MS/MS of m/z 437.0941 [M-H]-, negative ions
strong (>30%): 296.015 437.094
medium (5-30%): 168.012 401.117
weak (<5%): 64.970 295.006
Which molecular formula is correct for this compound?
C20H23ClN2O5S
What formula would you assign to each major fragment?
401.117 C20H21N2O5S-, 296.015 C13H11ClNO3S-, 168.012 C7H6NO2S-
Losses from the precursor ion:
ClH (hydrogen chloride) to 401.117
SMILES:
O=C(COc1ccc(S(=O)(=O)NCc2ccccc2)cc1Cl)NCC1CCCO1
Instrument:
Orbitrap ID-X
Energy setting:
NCE 20%
